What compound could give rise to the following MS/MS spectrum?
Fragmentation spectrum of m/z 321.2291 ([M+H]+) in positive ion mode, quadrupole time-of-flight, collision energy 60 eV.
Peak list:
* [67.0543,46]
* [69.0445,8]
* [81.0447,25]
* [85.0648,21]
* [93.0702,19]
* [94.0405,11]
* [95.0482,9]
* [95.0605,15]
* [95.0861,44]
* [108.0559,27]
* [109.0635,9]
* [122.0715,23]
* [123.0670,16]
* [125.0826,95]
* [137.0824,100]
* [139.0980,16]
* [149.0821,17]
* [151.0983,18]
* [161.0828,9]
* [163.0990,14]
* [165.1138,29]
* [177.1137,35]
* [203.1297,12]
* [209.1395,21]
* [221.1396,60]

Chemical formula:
C17H28N4O2
Propose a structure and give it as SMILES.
CN(CC1CCCCC1O)c1nccc(NC2CCCOC2)n1
